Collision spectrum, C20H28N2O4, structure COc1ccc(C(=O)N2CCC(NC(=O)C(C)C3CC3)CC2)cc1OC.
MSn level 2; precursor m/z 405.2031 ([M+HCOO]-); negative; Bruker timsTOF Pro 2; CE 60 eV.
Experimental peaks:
strong (>30%): 112.0751 [C6H10NO-] 329.1452
medium (5-30%): 122.0359 [C7H6O2-] 218.0687
weak (<5%): 102.0116 [C7H2O-]
CCS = 203.2
